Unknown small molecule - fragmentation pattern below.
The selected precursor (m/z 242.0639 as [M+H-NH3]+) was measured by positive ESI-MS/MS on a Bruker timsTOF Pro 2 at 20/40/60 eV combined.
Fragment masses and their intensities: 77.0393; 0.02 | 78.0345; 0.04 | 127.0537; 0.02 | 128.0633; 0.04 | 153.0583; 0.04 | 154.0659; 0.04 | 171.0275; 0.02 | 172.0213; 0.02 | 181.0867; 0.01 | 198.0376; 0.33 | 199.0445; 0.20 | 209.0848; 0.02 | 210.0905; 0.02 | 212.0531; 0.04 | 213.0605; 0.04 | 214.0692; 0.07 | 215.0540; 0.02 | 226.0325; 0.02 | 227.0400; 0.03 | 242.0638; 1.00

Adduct [M+H-NH3]+ -> M = 242.0639 + 16.0193 = 258.0832 Da
10 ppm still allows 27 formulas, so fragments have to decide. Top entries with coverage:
C14H14N2OS +1.9 ppm, 99%
C6H18N4O3S2 +4.4 ppm, 88%
C11H12F2N2O3 +6.1 ppm, 87%
C14H14N2OS explains the most fragment signal, so it is taken as the formula (+1.9 ppm, 9 rings plus double bonds).
My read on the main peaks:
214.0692 C13H12NS+, loss of carbon monoxide (CO)
212.0531 C13H10NS+, loss of formaldehyde (CH2O)
199.0445 C12H9NS+, loss of C2H3O
198.0376 C12H8NS+, loss of C2H4O
78.0345 C5H4N+, loss of C9H8OS
Cleaved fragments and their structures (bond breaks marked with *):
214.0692 *c1cccnc1Sc1ccc(C)c(C)c1
212.0531 *c1cccnc1Sc1ccc(C)c(C)c1
78.0345 *c1cccnc1*
Thus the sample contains 2-[(3,4-dimethylphenyl)sulfanyl]pyridine-3-carboxamide (C14H14N2OS), drawn as Cc1ccc(Sc2ncccc2C(N)=O)cc1C.
